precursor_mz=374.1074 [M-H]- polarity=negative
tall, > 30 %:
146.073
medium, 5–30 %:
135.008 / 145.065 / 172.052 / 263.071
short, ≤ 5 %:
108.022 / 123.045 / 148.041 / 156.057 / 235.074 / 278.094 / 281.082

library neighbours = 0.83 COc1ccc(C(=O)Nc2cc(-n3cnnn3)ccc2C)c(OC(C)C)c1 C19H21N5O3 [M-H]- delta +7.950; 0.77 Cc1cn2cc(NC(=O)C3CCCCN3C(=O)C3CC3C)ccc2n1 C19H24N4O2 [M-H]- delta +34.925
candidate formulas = C17H15F2N5O3 (+1.0 ppm), C21H18N3O2P (+2.7 ppm), C15H17N7O3S (+8.8 ppm); 104 CHNOPSFCl formulas within 10 ppm
formula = C17H15F2N5O3
fragments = 123.045 C7H7O2-
groups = amide; methoxy; benzene ring
smiles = c1nnnn1-c1ccc(C)c(NC(=O)c2ccc(OC)cc2OC(F)F)c1
instrument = Bruker timsTOF Pro 2
collision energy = 40 eV
ccs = 186.6
